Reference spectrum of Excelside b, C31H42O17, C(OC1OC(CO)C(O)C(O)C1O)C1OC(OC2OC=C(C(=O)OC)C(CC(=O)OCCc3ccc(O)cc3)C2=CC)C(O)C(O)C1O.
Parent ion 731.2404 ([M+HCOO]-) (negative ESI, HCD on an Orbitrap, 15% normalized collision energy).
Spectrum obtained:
over 30%	361.1270 [C19H21O7-]
5 to 30%	259.0962 [C15H15O4-] 291.0858 [C15H15O6-] 295.1169 [C15H19O6-] 685.2333 [C31H41O17-]
up to 5%	179.0553 [C6H11O6-] 361.0739
